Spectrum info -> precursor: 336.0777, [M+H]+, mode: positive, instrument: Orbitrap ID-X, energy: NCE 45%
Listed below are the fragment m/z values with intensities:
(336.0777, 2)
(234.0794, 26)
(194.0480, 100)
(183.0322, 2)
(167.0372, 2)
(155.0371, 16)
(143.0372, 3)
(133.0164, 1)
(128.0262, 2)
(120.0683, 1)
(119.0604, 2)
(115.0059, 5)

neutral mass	335.0705
precursor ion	C15H16Cl2N5+
fragments	234.0794 C12H13ClN3+; 194.0480 C9H9ClN3+; 155.0371 C7H8ClN2+
formula	C15H15Cl2N5
rdbe	10
groups	aniline nitrogen; nitrile; pyridine; pyrazole; aryl chloride
smiles	Cc1nc(N2CC(Cn3cc(Cl)cn3)C2)c(C#N)c(C)c1Cl
